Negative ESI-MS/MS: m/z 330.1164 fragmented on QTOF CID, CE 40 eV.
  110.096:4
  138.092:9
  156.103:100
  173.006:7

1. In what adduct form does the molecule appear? [M-H]-
2. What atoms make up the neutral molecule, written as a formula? C18H21NO3S
3. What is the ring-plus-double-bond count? 9
4. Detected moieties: carboxylic acid; amide; benzene ring; piperidine; thiophene
5. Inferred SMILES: O=C(O)CCC1CCCCN1C(=O)Cc1csc2ccccc12
